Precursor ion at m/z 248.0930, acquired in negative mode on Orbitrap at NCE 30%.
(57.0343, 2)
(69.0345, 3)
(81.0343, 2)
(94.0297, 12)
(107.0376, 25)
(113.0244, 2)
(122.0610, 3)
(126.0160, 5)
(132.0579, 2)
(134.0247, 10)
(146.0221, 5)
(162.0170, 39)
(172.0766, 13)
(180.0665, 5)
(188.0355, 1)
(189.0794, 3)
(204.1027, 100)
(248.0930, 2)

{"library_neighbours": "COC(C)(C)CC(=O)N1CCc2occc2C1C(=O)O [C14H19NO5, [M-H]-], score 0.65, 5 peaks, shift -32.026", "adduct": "[M-H]-", "candidate_formulas": "C13H15NO4 (+0.7 ppm), C11H17F2NOS (+1.5 ppm), C10H16FNO5 (-3.9 ppm), C14H11N5 (-4.7 ppm), C7H16N5O3P (+4.8 ppm); 6 CHNOPSFCl formulas within 5 ppm", "formula": "C13H15NO4", "groups": "carboxylic acid, lactam, methoxy, benzene ring", "smiles": "COc1ccccc1N1CC(C(=O)O)CCC1=O"}
